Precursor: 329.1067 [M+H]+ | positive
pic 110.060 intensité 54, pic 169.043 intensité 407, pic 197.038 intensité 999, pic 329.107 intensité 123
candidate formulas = C16H16N4O2S (+0.1 ppm), C13H20ClF3N2S (+2.0 ppm), C10H22Cl2N6S (-2.9 ppm), C9H13FN10OS (+4.8 ppm); 35 CHNOPSFCl formulas within 5 ppm
formula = C16H16N4O2S
precursor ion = C16H17N4O2S+
fragments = 169.043 C7H9N2OS+
groups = thioether, benzene ring, pyrimidine
smiles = Cc1ccc(-c2noc(CSc3nc(=O)c(C)c(C)[nH]3)n2)cc1
instrument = Orbitrap ID-X
collision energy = NCE 20
